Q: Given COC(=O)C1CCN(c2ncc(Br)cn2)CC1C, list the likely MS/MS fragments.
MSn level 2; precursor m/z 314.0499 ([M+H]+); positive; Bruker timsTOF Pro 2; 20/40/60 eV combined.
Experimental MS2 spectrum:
m 5-30%:
225.9972 [C8H9BrN3+] / 211.9818 [C7H7BrN3+] / 156.9400 [C4H2BrN2+]
s >30%:
314.0503 [C12H17BrN3O2+] / 282.0240 [C11H13BrN3O+] / 254.0291 [C10H13BrN3+] / 185.9664 [C5H5BrN3+]
